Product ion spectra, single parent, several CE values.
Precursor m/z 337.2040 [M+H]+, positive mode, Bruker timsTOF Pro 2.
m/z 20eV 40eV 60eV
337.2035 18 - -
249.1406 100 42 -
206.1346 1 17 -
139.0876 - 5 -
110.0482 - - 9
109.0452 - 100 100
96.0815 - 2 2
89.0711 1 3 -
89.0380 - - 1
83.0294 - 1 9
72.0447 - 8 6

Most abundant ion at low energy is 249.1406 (C14H18FN2O+); at high energy it is 109.0452 (C7H6F+).
{"formula": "C17H25FN4O2", "smiles": "NC(=O)CCNC(=O)NCC1CCN(Cc2ccccc2F)CC1"}
